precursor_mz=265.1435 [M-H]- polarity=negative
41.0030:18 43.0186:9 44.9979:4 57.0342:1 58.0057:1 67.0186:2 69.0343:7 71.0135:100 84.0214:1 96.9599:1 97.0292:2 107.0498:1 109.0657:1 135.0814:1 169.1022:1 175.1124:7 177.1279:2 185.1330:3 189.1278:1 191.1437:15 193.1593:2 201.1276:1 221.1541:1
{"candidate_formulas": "C9H23N4O3P (0.0 ppm), C10H23ClN4O2 (-0.7 ppm), C8H19FN6O3 (+1.9 ppm), C13H24F2OS (-3.1 ppm), C15H22O4 (-3.9 ppm); 6 CHNOPSFCl formulas within 5 ppm", "formula": "C15H22O4", "fragments": "191.1437 C13H19O-; 175.1124 C12H15O-; 71.0135 C3H3O2-; 43.0186 C2H3O-; 41.0030 C2HO-", "class": "Organoheterocyclic compounds > Naphthofurans", "name": "1,9b-dihydroxy-6,6,9a-trimethyl-1,5,5a,7,8,9-hexahydrobenzo[e][2]benzofuran-3-one", "smiles": "CC1(C)CCCC2(C)C1CC=C1C(=O)OC(O)C12O", "reported_from": "Warburgia ugandensis", "instrument": "Orbitrap ID-X", "collision_energy": "60% (normalized)"}
